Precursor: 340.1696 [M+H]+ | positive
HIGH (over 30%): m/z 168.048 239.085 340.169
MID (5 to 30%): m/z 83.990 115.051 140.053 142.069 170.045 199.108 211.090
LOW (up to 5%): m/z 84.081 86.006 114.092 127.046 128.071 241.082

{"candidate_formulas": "C13H26FN3O4S (-1.4 ppm), C16H25N3O3S (+1.9 ppm), C14H30NO4PS (-2.9 ppm), C21H22FNO2 (-3.3 ppm); 42 CHNOPSFCl formulas within 10 ppm", "formula": "C16H25N3O3S", "fragments": "239.085 C11H15N2O2S+; 211.090 C10H15N2OS+; 168.048 C8H10NOS+; 140.053 C7H10NS+; 83.990 C3H2NS+", "smiles": "CN(CC(=O)N1CCC(O)CC1)C(=O)c1cnc(C(C)(C)C)s1", "name": "2-tert-butyl-N-[2-(4-hydroxypiperidin-1-yl)-2-oxoethyl]-N-methyl-1,3-thiazole-5-carboxamide", "instrument": "Bruker timsTOF Pro 2", "collision_energy": "20/40/60 eV combined", "ccs": "187.7"}
